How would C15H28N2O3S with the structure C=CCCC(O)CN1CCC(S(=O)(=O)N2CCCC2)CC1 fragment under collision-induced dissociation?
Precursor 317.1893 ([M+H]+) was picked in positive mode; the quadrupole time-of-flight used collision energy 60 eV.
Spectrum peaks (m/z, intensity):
# s (>30%)
98.098	84.082
# m (5-30%)
81.071	124.113	79.055	96.081	82.066	122.097	77.040	95.086	140.108	110.097
Ion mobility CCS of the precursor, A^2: 175.7
